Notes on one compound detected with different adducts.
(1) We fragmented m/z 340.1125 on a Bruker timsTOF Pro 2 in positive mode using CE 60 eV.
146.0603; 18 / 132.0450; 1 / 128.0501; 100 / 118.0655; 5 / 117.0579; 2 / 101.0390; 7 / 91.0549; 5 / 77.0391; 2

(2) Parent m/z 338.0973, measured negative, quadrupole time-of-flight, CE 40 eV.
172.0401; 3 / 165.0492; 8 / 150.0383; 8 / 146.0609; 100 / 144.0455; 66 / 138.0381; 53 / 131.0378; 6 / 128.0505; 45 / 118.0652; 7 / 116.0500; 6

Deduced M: 339.1052 from 340.1125 as [M+H]+, 339.1046 from 338.0973 as [M-H]-.
1. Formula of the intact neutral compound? C18H17N3O2S
2. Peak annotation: from the [M-H]- precursor, 150.0383 C8H8NS-; 146.0609 C9H8NO-; 144.0455 C9H6NO-; 138.0381 C7H8NS-; 128.0505 C9H6N-
3. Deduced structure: C(C)c1c(C)sc(NC(=O)C2CC(=O)Nc3ccccc32)c1C#N
